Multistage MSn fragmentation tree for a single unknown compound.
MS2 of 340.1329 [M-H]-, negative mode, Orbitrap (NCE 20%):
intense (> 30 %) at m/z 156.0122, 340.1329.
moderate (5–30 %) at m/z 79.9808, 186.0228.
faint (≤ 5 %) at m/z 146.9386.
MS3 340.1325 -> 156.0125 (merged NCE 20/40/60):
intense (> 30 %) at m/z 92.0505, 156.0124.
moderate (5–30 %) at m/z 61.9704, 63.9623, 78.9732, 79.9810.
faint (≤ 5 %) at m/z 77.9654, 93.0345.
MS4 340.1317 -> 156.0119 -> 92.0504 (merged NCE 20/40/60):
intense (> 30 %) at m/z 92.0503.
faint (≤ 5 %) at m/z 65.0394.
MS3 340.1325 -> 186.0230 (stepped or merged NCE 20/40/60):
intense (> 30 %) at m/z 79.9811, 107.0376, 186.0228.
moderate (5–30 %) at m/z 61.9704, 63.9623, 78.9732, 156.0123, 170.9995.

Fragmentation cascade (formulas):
C15H22N3O4S- -(C9H16N2O2)-> C6H6NO2S- -(O2S)-> C6H6N-
C15H22N3O4S- -(C8H14N2O)-> C7H8NO3S-
{"formula": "C15H23N3O4S", "smiles": "CCN1CCCC1CNC(=O)c1cc(S(N)(=O)=O)ccc1OC", "name": "Levosulpiride"}
